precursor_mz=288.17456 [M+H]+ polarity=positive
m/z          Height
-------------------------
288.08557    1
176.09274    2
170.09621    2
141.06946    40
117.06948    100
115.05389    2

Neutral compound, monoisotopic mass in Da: 287.1674
Which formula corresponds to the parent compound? C21H21N
How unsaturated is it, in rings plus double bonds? 12
Chemical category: Naphthalenes
Translate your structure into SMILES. CN(CC=Cc1ccccc1)Cc1cccc2ccccc12
What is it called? Naftifine
Instrument: Orbitrap ID-X
Collision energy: NCE 30%
